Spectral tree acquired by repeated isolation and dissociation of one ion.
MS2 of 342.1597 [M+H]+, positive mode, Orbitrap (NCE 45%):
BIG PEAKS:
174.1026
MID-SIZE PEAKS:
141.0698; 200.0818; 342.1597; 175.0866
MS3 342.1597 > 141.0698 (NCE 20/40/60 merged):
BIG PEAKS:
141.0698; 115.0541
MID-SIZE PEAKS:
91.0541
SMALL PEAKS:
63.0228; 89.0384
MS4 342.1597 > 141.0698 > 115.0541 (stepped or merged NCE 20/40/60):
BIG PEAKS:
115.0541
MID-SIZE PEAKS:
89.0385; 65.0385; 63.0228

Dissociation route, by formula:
C22H20N3O+ -(C11H11N3O)-> C11H9+ -(C2H2)-> C9H7+
Question: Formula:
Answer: C22H19N3O
Question: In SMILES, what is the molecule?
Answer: Cc1nc2ccc(NC(=O)Cc3cccc4ccccc34)cc2nc1C
